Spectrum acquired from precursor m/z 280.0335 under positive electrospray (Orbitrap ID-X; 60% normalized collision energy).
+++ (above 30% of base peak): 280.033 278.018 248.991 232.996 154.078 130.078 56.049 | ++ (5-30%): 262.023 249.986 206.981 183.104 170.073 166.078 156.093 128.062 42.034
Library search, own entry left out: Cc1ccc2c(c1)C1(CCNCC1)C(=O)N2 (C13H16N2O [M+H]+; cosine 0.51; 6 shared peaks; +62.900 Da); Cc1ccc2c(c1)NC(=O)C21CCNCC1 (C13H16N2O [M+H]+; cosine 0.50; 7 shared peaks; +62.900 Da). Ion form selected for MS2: [M+H]+. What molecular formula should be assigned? C13H14BrNO. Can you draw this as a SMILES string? O=C1c2cc(Br)ccc2CC12CCNCC2.
